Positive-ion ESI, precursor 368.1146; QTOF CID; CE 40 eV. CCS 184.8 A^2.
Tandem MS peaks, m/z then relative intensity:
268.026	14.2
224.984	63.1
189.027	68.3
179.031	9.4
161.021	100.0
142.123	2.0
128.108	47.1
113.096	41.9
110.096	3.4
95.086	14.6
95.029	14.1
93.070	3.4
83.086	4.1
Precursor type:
[M+H]+
Give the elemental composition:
C15H20F3NO4S
Molecule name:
N-methyl-N-[2-(oxan-4-yl)ethyl]-3-(trifluoromethoxy)benzene-1-sulfonamide
Output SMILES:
CN(CCC1CCOCC1)S(=O)(=O)c1cccc(OC(F)(F)F)c1
